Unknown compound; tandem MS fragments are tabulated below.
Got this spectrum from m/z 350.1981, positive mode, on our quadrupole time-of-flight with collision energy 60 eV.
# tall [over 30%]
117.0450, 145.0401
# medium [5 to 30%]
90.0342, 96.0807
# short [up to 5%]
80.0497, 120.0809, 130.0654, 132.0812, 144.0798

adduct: [M+H]+
formula: C20H23N5O
rdbe: 12
groups: amide, tertiary amine, benzene ring, pyridine, pyrrolidine, imidazole
smiles: CN(CC1CCN(C)C1c1cccnc1)C(=O)c1ccc2[nH]cnc2c1
